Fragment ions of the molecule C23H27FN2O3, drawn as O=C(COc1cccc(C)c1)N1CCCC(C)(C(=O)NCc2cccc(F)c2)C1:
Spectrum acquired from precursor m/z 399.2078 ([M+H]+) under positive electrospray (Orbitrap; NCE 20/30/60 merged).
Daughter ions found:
Big peaks [>30%]: 98.096 [C6H12N+] 121.064 [C8H9O+] 246.149 [C15H20NO2+] 399.208 [C23H28FN2O3+]. Mid-size peaks [5-30%]: 97.088 [C6H11N+] 109.045 [C7H6F+] 110.096 [C7H12N+] 218.154 [C14H20NO+].
